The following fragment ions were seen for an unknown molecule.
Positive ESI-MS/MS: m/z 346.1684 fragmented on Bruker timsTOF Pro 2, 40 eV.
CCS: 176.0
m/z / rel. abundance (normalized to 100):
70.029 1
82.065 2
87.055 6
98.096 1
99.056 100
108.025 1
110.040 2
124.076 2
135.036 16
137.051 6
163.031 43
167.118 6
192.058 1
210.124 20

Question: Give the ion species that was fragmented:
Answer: [M+H]+
Question: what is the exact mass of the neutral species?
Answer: 345.1601
Question: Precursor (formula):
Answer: C17H21FN5O2+
Question: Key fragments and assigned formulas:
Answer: 210.124 C10H16N3O2+; 163.031 C8H4FN2O+; 135.036 C7H4FN2+; 99.056 C4H7N2O+; 87.055 C3H7N2O+
Question: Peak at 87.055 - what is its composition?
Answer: C3H7N2O+
Question: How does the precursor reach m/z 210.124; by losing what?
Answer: C7H5FN2
Question: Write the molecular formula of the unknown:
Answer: C17H20FN5O2
Question: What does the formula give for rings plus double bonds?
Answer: 10
Question: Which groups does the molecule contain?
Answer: amide; urea; pyridine; piperidine; imidazole; aryl fluoride
Question: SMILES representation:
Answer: O=C1NCCN1CC1CCN(C(=O)c2ncc3c(F)cccn23)CC1
